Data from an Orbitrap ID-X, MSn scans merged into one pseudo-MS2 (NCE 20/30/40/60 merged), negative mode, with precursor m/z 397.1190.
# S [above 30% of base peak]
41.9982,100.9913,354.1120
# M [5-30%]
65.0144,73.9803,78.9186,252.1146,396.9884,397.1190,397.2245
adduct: [M-H]-
formula: C19H19ClN6O2
groups: amide; benzene ring; pyrazole; aryl chloride
smiles: Cn1ncc2c1CCN(C(=O)c1ccc(Cn3cc(Cl)cn3)cc1)C2C(N)=O
